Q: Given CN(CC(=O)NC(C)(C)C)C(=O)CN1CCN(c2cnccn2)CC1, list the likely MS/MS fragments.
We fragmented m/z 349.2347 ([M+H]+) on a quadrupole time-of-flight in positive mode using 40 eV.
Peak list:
strong (>30%): 122.0716 [C6H8N3+] 148.0873 [C8H10N3+] 177.1139 [C9H13N4+]
medium (5-30%): 82.0654 [C5H8N+] 162.0904
weak (<5%): 98.0842 [C5H10N2+] 120.0560 [C6H6N3+] 134.0716 [C7H8N3+] 146.0717 [C8H8N3+]
Ion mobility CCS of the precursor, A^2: 191.9
